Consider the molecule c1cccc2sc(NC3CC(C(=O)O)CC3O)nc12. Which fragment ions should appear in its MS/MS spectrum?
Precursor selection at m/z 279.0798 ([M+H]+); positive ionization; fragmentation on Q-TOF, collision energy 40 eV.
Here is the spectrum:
215.0640 100 C12H11N2S+
151.0327 85 C7H7N2S+
150.0250 46 C7H6N2S+
177.0119 32
83.0495 11 C5H7O+
261.0688 11 C13H13N2O2S+
188.0532 10 C11H10NS+
163.0331 9 C8H7N2S+
124.0214 8
109.0110 6
189.0497 6 C10H9N2S+
136.0220 5 C7H6NS+
200.0408 4 C11H8N2S+
175.0326 4 C9H7N2S+
187.0337 4 C10H7N2S+
149.0173 4 C7H5N2S+
173.0295 3 C10H7NS+
233.0741 3 C12H13N2OS+
149.0300 3
174.0357 3
